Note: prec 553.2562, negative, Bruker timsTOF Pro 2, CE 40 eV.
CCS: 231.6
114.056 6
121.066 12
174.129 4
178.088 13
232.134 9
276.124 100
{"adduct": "[2M-H]-", "formula": "C15H19NO4", "fragments": "276.124 C15H18NO4-, 232.134 C14H18NO2-, 178.088 C10H12NO2-, 174.129 C12H16N-, 121.066 C8H9O-, 114.056 C5H8NO2-", "smiles": "Cc1cccc(C)c1OCC(=O)N1CCC(C(=O)O)C1"}
